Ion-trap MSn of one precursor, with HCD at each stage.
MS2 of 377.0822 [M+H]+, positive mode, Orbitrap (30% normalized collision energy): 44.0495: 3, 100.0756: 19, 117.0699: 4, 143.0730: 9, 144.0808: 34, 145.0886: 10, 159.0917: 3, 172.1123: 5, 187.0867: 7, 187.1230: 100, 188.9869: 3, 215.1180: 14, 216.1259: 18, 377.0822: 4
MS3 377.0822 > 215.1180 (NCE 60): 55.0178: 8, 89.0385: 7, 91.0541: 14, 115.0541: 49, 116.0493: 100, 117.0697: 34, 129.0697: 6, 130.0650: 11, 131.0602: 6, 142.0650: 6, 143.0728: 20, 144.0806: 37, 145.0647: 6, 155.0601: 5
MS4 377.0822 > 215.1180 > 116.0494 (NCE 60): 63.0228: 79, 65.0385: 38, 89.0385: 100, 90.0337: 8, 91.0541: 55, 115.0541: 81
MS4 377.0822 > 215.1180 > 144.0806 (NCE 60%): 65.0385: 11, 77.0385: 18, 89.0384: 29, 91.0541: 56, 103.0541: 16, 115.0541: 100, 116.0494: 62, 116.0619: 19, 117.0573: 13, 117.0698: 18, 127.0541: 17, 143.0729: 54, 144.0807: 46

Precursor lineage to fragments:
C19H19Cl2N2O2+ -(C6H4Cl2O)-> C13H15N2O+ -(C5H9NO)-> C8H6N+
C19H19Cl2N2O2+ -(C6H4Cl2O)-> C13H15N2O+ -(C3H5NO)-> C10H10N+
- Top-ranked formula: C19H18Cl2N2O2
- Molecular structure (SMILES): C1(=NNC(=O)C(C)Oc2ccc(Cl)cc2Cl)CCCc2ccccc21
